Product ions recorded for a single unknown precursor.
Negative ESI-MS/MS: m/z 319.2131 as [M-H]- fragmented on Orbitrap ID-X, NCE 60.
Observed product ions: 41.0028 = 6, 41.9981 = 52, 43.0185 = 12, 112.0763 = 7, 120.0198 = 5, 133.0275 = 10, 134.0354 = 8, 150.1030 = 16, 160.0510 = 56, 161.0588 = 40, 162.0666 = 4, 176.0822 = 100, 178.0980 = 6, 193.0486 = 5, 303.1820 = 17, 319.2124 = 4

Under [M-H]-, neutral M equals 319.2131 + 1.0073 = 320.2204 Da.
5 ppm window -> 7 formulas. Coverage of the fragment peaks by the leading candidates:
C12H29ClN8 0.0 ppm, 31%
C16H32O6 +1.5 ppm, 5%
C10H25FN10O +2.2 ppm, 41%
C17H28N4O2 -2.7 ppm, 98%
C10H28N10S -4.8 ppm, 10%
The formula C17H28N4O2 best accounts for the observed fragments, at -2.7 ppm and RDBE 6.
Main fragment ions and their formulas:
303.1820 C16H23N4O2-, loss of CH4
176.0822 C9H10N3O-, loss of C8H17NO
161.0588 C8H7N3O-, loss of C9H20NO
160.0510 C8H6N3O-, loss of C9H21NO
41.9981 CNO-, loss of C16H27N3O; cyanate
This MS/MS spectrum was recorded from CCOCC1CCCN(C(=O)Nc2cnc(C(C)(C)C)nc2)C1, which has the formula C17H28N4O2.
